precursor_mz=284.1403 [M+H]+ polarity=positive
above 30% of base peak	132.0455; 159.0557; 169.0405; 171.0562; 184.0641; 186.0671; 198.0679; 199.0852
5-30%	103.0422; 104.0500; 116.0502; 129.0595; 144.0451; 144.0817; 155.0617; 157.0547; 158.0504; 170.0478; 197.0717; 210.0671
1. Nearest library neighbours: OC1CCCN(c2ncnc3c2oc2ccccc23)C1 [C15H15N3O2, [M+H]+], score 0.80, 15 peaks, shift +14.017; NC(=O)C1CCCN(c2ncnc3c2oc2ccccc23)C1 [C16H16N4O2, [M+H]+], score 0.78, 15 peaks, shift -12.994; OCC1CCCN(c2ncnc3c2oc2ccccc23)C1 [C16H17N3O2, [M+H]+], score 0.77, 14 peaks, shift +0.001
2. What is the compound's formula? C16H17N3O2
3. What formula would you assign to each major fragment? 198.0679 C11H8N3O+, 186.0671 C10H8N3O+, 171.0562 C10H7N2O+, 170.0478 C10H6N2O+, 169.0405 C10H5N2O+
4. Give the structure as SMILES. c1cccc2c1oc1c(N3CC(C)OC(C)C3)ncnc12
5. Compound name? 6-(2,6-dimethylmorpholin-4-yl)-8-oxa-3,5-diazatricyclo[7.4.0.0,2,7]trideca-1(9),2(7),3,5,10,12-hexaene
6. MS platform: Bruker timsTOF Pro 2
7. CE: 60 eV
8. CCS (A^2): 163.9
